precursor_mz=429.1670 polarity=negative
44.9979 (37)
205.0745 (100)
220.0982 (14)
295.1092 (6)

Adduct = [M+HCOO]-
Formula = C21H24N2O5
Fragments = 295.1092 C17H15N2O3-, 220.0982 C12H14NO3-, 205.0745 C11H11NO3-
Groups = amide; methoxy; benzene ring; pyrrolidine
Smiles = COc1ccc(NC(=O)COc2ccc(C(=O)N3CCCC3)cc2OC)cc1
Instrument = Orbitrap ID-X
Collision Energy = NCE 60%
